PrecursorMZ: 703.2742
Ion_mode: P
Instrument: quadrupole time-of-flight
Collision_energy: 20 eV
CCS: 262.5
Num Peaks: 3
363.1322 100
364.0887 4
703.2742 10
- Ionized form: [2M+Na]+
- Exact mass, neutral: 340.1423
- Which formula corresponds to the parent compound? C19H20N2O4
- Product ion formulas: 363.1322 C19H20N2NaO4+
